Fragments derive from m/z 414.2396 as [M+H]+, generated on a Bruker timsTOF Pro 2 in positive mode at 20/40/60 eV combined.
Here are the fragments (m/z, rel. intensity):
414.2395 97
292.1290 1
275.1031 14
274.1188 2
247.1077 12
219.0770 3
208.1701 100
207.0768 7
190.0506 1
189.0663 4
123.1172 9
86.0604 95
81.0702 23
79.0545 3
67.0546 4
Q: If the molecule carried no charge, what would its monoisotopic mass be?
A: 413.2315
Q: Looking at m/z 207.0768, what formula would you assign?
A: C10H11N2O3+
Q: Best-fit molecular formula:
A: C23H31N3O4
Q: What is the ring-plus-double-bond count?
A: 10
Q: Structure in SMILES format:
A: COc1cc2ncn(CCCC(=O)NC(C)C3CC4CCC3C4)c(=O)c2cc1OC
Q: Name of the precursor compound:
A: N-(1-{bicyclo[2.2.1]heptan-2-yl}ethyl)-4-(6,7-dimethoxy-4-oxo-3,4-dihydroquinazolin-3-yl)butanamide
